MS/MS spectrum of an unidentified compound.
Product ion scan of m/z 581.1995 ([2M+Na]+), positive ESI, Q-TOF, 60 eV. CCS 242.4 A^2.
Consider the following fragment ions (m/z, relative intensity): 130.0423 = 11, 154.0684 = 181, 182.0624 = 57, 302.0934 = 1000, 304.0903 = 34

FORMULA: C13H17N3O2S
SMILES: CCc1nc(Cn2c3c(sc2=O)CC(C)CC3)no1
